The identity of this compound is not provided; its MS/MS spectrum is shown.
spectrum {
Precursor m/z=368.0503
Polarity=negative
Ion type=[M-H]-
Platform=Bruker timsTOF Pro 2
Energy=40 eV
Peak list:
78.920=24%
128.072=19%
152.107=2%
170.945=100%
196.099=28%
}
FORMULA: C16H20BrNO4
SMILES: O=C(O)C1CCN(C(=O)CCCOc2ccccc2Br)CC1
